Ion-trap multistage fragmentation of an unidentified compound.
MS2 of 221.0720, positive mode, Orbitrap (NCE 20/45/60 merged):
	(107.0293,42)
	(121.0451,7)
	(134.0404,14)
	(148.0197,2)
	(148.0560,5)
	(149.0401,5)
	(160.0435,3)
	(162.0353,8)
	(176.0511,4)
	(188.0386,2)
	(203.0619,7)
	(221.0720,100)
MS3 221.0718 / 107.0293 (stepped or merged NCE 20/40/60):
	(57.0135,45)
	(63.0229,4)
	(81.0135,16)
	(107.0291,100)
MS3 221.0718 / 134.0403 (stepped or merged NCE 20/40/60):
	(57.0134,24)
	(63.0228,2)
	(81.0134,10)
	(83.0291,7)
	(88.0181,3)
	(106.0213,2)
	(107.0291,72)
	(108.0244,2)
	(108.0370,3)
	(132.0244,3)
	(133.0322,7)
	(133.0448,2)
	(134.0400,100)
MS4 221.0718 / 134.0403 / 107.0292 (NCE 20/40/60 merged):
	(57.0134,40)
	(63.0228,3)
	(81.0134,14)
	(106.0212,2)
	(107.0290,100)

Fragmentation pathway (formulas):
C11H10FN2O2+, minus C4H6N2O2 gives C7H4F+
- Determine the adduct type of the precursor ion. [M+H]+
- Identify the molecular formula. C11H9FN2O2
- Translate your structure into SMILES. Cn1cncc1-c1cc(F)ccc1C(=O)O
